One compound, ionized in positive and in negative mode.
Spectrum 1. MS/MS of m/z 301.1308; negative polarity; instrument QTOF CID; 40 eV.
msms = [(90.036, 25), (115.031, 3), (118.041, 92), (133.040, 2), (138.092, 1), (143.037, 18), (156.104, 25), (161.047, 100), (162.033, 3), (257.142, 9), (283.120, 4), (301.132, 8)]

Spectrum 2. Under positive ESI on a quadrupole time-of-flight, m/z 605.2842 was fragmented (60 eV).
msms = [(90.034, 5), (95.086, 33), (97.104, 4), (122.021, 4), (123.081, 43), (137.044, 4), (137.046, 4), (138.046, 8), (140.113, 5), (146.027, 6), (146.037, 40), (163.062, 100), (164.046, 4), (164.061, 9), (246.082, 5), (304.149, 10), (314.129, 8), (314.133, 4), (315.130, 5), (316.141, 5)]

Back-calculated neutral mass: 302.1381 from 301.1308 as [M-H]-, 302.1385 from 605.2842 as [2M+H]+.
Formula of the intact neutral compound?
C15H18N4O3
Identify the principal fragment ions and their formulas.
from the [M-H]- precursor, 257.142 C14H17N4O-, 161.047 C7H5N4O-, 156.104 C8H14NO2-, 143.037 C7H3N4-, 118.041 C6H4N3-
Translate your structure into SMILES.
CC1(NC(=O)c2ccc3[nH]nnc3c2)CCCCC1C(=O)O
